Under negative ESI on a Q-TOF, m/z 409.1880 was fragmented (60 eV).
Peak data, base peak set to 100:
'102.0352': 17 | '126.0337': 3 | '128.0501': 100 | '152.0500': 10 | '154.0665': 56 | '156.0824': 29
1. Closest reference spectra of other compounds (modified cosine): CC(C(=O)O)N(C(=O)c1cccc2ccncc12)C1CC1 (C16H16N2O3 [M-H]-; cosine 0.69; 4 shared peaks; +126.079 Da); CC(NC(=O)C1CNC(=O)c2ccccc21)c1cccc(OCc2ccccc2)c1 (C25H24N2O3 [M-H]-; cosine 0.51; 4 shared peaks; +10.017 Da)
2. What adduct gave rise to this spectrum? [M+HCOO]-
3. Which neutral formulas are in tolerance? C21H24N4O2 (-0.4 ppm), C18H28ClF3N2 (+1.3 ppm), C18H30F2O3S (+3.9 ppm); 47 CHNOPSFCl formulas within 10 ppm
4. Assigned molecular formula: C21H24N4O2
5. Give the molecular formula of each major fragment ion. 156.0824 C11H10N-, 154.0665 C11H8N-, 152.0500 C11H6N-, 128.0501 C9H6N-, 102.0352 C7H4N-
6. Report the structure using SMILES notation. N#Cc1cccc(C2(C(=O)NC3CC(Cn4ccnc4)CC3O)CCC2)c1
7. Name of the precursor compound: rac-1-(3-cyanophenyl)-N-[(1R,2R)-2-hydroxy-4-[(1H-imidazol-1-yl)methyl]cyclopentyl]cyclobutane-1-carboxamide
